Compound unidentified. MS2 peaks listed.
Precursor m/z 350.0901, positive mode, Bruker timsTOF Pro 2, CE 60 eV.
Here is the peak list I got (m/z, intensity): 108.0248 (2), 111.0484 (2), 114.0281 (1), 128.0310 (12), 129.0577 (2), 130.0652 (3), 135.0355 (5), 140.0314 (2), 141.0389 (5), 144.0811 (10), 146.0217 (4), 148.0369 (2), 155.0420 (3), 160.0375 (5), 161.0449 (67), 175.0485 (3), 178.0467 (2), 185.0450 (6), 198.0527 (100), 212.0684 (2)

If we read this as [M+H]+, the neutral should be 350.0901 - 1.0073 = 349.0828 Da.
102 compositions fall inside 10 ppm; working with C12H14F3N5O2S (+2.3 ppm; RDBE 7).
Fragment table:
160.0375 C7H5F3N+, loss of C5H10N4O2S
146.0217 C6H3F3N+, loss of C6H12N4O2S
128.0310 C6H4F2N+, loss of C6H11FN4O2S
Cleaved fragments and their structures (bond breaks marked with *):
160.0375 *Cc1ncccc1C(F)(F)F
146.0217 *c1ncccc1C(F)(F)F
The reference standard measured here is 2-{[5-(2-methanesulfonylpropan-2-yl)-2H-1,2,3,4-tetrazol-2-yl]methyl}-3-(trifluoromethyl)pyridine, C12H14F3N5O2S, CC(C)(c1nnn(Cc2ncccc2C(F)(F)F)n1)S(C)(=O)=O.
